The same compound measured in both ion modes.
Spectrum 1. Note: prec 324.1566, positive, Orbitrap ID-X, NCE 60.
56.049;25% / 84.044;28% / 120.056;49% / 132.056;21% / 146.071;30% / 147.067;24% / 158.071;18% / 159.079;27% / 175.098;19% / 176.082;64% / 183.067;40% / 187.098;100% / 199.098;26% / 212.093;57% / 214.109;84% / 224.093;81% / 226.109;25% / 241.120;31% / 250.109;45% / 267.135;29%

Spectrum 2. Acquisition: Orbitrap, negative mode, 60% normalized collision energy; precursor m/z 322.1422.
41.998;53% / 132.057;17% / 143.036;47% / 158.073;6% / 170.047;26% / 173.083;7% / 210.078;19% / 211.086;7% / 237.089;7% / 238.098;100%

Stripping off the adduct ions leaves 323.1493 from 324.1566 as [M+H]+, 323.1495 from 322.1422 as [M-H]-.
Question: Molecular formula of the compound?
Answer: C16H17N7O
Question: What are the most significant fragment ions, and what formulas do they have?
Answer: from the [M-H]- precursor, 237.089 C12H9N6-; 210.078 C11H8N5-; 143.036 C7H3N4-; 132.057 C7H6N3-; 41.998 CNO-
Question: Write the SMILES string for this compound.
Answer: O=C1NCCC1n1cc(Nc2nccn3nc(C4CC4)cc23)cn1
